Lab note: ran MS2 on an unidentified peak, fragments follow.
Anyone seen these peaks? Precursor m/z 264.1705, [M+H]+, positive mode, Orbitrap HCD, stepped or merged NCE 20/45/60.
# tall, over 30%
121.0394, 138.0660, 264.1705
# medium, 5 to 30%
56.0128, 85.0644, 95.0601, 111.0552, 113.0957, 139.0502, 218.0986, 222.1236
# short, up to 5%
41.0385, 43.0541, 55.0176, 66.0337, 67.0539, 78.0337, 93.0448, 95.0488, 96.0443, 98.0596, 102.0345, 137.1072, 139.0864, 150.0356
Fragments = 222.1236 C11H16N3O2+, 138.0660 C6H8N3O+, 121.0394 C6H5N2O+, 95.0601 C5H7N2+, 85.0644 C5H9O+
Neutral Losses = C3H6 (propene) to 222.1236
Formula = C14H21N3O2
Rdbe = 6
Smiles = CC(C)Nc1ccc(C(=O)NC2(C)CCOC2)cn1
